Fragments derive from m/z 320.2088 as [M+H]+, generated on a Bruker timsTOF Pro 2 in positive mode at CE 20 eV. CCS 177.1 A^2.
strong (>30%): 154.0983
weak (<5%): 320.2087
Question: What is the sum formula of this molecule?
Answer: C16H25N5O2
Question: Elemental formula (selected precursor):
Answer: C16H26N5O2+
Question: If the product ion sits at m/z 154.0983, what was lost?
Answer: C9H14N2O
Question: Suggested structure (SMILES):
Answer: CCn1cc(C2OCCC2CN2CC(N3CCNC3=O)C2)cn1
